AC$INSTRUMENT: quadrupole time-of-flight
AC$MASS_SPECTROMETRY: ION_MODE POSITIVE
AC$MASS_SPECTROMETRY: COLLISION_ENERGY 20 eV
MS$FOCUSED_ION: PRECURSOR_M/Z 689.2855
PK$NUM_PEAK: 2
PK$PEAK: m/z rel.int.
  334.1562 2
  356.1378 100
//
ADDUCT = [2M+Na]+
FORMULA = C20H19N3O2
PRECURSOR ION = C40H38N6NaO4+
